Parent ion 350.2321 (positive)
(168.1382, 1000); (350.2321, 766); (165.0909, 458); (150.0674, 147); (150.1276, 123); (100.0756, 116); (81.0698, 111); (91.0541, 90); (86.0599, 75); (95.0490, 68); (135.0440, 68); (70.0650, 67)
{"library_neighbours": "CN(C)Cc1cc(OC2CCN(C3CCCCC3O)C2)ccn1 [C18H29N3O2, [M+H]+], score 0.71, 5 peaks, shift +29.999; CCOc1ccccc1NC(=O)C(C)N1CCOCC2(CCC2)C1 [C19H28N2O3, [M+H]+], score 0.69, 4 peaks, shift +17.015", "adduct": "[M+H]+", "candidate_formulas": "C18H33F2NOS (-0.8 ppm), C20H31NO4 (-1.4 ppm), C17H32FNO5 (-4.7 ppm); 9 CHNOPSFCl formulas within 5 ppm", "formula": "C20H31NO4", "precursor_ion": "C20H32NO4+", "fragments": "168.1382 C10H18NO+; 165.0909 C10H13O2+; 150.1276 C10H16N+; 150.0674 C9H10O2+; 100.0756 C5H10NO+", "class": "Benzenoids > Phenols > Tyrosols and derivatives", "smiles": "COc1ccc(CCOC2CCCCC2N2CCC(O)C2)cc1OC", "name": "Vernakalant", "instrument": "Orbitrap ID-X, MSn scans merged into one pseudo-MS2", "collision_energy": "merged NCE 20/40/45/60"}
